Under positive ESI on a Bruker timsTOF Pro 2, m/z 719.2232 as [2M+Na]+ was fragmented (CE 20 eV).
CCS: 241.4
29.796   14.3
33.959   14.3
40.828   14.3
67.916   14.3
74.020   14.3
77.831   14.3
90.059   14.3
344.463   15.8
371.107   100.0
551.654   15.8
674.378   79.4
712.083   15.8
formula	C17H18ClFN4O
precursor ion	C34H36Cl2F2N8NaO2+
smiles	c1(Cl)ccc(C(=O)N(C)C2CCCN(c3cccnn3)C2)cc1F
